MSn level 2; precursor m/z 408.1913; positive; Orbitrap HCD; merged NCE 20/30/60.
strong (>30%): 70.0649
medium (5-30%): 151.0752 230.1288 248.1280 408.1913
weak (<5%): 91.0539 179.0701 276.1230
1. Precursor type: [M+H]+
2. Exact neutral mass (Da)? 407.1845
3. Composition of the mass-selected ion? C23H26N3O4+
4. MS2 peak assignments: 248.1280 C14H18NO3+; 151.0752 C9H11O2+; 70.0649 C4H8N+
5. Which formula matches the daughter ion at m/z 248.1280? C14H18NO3+
6. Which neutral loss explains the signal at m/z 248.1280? C9H8N2O
7. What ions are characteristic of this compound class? 70.0649 = pyrrolinium (proline/pyrrolidine immonium)
8. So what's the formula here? C23H25N3O4
9. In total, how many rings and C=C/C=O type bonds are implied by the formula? 13
10. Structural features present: amide; methoxy; benzene ring; pyrrolidine
11. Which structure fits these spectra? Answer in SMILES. C1CC(c2nc(-c3ccc(C)cc3)no2)N(C(=O)Cc2cc(OC)cc(OC)c2)C1
12. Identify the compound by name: 2-(3,5-DIMETHOXYPHENYL)-1-{2-[3-(4-METHYLPHENYL)-1,2,4-OXADIAZOL-5-YL]PYRROLIDIN-1-YL}ETHAN-1-ONE
